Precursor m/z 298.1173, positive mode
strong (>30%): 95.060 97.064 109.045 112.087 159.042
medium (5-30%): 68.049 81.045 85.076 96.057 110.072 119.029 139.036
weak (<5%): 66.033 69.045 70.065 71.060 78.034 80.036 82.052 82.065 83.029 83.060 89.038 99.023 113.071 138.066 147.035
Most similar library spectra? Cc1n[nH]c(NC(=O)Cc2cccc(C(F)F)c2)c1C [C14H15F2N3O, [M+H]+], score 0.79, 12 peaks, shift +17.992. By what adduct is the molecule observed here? [M+H]+. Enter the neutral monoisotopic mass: 297.1089. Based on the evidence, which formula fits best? C14H14F3N3O. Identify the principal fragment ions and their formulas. 159.042 C8H6F3+, 112.087 C5H10N3+, 109.045 C7H6F+. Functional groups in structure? amide, benzene ring, pyrazole, trifluoromethyl. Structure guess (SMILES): Cc1cc(NC(=O)Cc2cccc(C(F)(F)F)c2)n(C)n1. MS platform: Bruker timsTOF Pro 2. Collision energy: 60 eV. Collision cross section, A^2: 166.7.
